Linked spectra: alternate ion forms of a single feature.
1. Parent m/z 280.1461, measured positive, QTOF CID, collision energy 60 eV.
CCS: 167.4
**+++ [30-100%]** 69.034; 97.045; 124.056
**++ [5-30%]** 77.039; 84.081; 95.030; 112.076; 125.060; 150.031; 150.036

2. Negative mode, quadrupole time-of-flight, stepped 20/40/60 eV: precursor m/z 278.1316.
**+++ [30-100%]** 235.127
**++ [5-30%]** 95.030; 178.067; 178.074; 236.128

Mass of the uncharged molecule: 279.1388 from 280.1461 as [M+H]+, 279.1389 from 278.1316 as [M-H]-.
Molecular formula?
C14H18FN3O2
Determine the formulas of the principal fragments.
from the [M+H]+ precursor, 150.036 C8H5FNO+; 124.056 C7H7FN+; 97.045 C6H6F+; 84.081 C5H10N+; 69.034 C4H5O+
Annotated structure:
CC1NCCC1C(=O)NC(C(N)=O)c1ccc(F)cc1
